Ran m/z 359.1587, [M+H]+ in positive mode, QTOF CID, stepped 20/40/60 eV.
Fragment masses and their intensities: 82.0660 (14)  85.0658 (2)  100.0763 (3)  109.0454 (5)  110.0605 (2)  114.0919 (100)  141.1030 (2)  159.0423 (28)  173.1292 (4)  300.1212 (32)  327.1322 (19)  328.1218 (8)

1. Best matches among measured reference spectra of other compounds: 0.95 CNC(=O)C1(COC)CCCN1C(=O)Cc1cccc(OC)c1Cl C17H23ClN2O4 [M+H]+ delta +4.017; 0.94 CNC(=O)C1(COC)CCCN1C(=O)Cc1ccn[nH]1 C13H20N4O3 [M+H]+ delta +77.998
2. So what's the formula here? C17H21F3N2O3
3. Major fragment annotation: 300.1212 C15H17F3NO2+, 159.0423 C8H6F3+, 114.0919 C6H12NO+
4. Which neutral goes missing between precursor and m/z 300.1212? C2H5NO
5. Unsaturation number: 7
6. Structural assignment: CNC(=O)C1(COC)CCCN1C(=O)Cc1ccccc1C(F)(F)F
